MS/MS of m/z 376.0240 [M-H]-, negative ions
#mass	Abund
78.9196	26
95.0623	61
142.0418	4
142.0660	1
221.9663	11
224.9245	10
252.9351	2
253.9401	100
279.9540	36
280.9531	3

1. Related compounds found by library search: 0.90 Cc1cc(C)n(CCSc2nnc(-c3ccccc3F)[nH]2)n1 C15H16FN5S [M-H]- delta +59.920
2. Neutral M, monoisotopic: 377.0310
3. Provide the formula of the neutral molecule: C15H16BrN5S
4. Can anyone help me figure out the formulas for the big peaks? 253.9401 C8H5BrN3S-; 95.0623 C5H7N2-; 78.9196 Br-
5. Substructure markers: 78.9196 = bromide
6. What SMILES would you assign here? Cc1cc(C)n(CCSc2nnc(-c3ccccc3Br)[nH]2)n1
7. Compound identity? 3-(2-bromophenyl)-5-{[2-(3,5-dimethyl-1H-pyrazol-1-yl)ethyl]sulfanyl}-4H-1,2,4-triazole
8. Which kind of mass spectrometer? Bruker timsTOF Pro 2
9. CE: 40 eV
10. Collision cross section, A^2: 182.1
